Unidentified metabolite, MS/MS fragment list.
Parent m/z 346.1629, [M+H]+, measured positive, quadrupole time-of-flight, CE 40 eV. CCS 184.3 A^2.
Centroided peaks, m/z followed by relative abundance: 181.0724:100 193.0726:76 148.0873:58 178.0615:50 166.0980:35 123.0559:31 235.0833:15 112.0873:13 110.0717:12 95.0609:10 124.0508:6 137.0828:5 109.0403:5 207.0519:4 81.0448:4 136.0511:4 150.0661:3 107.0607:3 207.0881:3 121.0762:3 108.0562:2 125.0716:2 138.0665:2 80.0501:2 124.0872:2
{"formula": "C15H19N7O3", "smiles": "Cc1nn(C)cc1NC(=O)CCn1cnc2c1c(=O)n(C)c(=O)n2C"}
